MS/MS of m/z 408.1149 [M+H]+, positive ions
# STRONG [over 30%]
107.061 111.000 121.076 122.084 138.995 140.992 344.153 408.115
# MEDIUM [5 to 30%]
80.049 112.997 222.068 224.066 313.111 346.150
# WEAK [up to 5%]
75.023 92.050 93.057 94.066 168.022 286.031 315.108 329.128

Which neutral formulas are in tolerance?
C19H22ClN3O3S (+1.4 ppm), C18H11F2N9O (+5.3 ppm), C16H23ClF5NOS (-8.1 ppm); 177 CHNOPSFCl formulas within 10 ppm
Which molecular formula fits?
C19H22ClN3O3S
What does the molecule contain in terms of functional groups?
amide, sulfonamide, benzene ring, pyridine, piperidine, aryl chloride
Enter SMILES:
CN(Cc1ccncc1)S(=O)(=O)C1CCCN(C(=O)c2cccc(Cl)c2)C1
MS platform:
Bruker timsTOF Pro 2
Which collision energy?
20/40/60 eV combined
CCS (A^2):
188.4
